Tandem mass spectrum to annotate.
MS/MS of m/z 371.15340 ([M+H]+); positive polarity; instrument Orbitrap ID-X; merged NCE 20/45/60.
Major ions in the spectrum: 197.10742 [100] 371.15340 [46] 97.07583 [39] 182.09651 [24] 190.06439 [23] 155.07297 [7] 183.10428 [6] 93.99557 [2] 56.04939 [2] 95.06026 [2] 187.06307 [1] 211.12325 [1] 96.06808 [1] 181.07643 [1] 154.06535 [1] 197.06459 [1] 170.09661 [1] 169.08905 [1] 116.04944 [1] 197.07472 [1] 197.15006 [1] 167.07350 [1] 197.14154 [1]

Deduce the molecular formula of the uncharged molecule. C19H22N4O2S
2D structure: Cc1cnn(C)c1S(=O)(=O)N(C)C(C)c1cccc(-c2ccncc2)c1
